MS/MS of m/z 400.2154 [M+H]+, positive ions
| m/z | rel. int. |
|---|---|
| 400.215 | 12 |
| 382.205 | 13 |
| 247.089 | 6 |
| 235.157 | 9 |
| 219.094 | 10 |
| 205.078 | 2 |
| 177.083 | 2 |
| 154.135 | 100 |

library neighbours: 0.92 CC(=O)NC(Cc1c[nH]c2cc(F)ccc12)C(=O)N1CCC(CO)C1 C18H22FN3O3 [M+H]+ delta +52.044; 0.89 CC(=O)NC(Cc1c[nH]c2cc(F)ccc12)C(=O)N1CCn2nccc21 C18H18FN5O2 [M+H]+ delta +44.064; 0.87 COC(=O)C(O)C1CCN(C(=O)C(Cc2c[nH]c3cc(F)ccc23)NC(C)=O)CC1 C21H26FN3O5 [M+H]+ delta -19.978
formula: C21H26FN5O2
smiles: CC(=O)NC(Cc1c[nH]c2cc(F)ccc12)C(=O)Nc1cc(CC(C)(C)C)[nH]n1
instrument: Bruker timsTOF Pro 2
collision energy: 20 eV
ccs: 203.7
